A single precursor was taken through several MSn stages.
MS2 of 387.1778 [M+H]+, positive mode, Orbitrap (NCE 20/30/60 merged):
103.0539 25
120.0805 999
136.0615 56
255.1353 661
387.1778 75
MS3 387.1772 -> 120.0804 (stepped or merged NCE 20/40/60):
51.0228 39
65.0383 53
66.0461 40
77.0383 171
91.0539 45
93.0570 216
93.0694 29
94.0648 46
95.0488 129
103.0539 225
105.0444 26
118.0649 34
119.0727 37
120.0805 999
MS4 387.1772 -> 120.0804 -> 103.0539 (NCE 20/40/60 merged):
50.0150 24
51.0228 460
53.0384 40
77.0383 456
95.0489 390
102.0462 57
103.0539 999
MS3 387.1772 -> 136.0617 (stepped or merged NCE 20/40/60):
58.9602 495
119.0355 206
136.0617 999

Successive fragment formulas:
C18H23N6O4+ -(C10H13N5O4)-> C8H10N+ -(H3N)-> C8H7+
C18H23N6O4+ -(C13H17NO4)-> C5H6N5+
Identify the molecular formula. C18H22N6O4. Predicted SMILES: n1cnc2c(ncn2C2OC(CO)C(O)C2O)c1NCCc1ccc(N)cc1. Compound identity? APNEA.
